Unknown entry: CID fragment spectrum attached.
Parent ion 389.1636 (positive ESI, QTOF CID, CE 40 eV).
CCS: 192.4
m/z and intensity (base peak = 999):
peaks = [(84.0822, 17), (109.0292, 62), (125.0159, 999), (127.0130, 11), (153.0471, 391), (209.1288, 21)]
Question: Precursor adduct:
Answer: [M+H]+
Question: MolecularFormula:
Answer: C21H25ClN2O3
Question: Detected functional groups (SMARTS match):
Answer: amide, benzene ring, piperidine, furan, aryl chloride
Question: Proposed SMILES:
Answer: Cc1occc1C(=O)NC1CCN(C(=O)C(C)(C)c2ccccc2Cl)CC1
